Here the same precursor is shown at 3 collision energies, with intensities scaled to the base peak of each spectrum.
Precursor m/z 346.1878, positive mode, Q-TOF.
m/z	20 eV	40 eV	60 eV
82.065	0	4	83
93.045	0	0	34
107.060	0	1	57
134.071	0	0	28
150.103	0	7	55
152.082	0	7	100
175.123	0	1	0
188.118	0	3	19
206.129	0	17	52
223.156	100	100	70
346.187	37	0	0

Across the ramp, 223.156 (C11H19N4O+) is the base peak at the low end and 152.082 (C7H10N3O+) at the high end.
Give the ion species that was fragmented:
[M+H]+
Identify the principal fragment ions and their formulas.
223.156 C11H19N4O+, 206.129 C11H16N3O+, 188.118 C11H14N3+, 152.082 C7H10N3O+, 150.103 C8H12N3+, 134.071 C7H8N3+, 107.060 C6H7N2+, 93.045 C5H5N2+
State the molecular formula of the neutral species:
C17H23N5O3
What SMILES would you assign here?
CCc1oncc1C(=O)NC1CCN(c2cc(C)nc(CO)n2)CC1
